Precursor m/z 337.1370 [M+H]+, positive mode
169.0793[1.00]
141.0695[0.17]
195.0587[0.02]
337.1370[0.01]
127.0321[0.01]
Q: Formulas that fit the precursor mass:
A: C20H20N2OS (+0.3 ppm), C10H18F2N8OS (+1.5 ppm), C17H18F6 (-4.6 ppm), C18H25O2PS (-4.7 ppm); 32 CHNOPSFCl formulas within 5 ppm
Q: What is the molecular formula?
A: C20H20N2OS
Q: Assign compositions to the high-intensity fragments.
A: 169.0793 C8H13N2S+; 141.0695 C11H9+
Q: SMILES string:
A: CC1CCc2nc(NC(=O)Cc3cccc4ccccc34)sc2C1
Q: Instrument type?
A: Orbitrap ID-X
Q: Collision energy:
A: NCE 45%
